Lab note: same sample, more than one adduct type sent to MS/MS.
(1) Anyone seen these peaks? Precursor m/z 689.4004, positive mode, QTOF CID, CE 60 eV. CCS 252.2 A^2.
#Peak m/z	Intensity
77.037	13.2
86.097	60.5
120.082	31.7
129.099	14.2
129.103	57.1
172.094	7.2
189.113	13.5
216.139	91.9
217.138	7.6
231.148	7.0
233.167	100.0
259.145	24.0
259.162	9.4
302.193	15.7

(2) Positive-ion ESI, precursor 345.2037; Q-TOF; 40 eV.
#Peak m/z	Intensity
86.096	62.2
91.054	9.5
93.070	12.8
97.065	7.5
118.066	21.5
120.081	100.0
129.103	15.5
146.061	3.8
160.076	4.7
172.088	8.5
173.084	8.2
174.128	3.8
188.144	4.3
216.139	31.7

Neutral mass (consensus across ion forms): 344.1966 from 689.4004 as [2M+H]+; 344.1964 from 345.2037 as [M+H]+
{"formula": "C17H24N6O2", "fragments": "from the [2M+H]+ precursor, 233.167 C14H21N2O+; 216.139 C14H18NO+; 129.103 C6H13N2O+; 120.082 C8H10N+; 86.097 C5H12N+", "smiles": "CC(C)CC(NC(N)=O)C(=O)NCc1ccc(Cn2cncn2)cc1"}
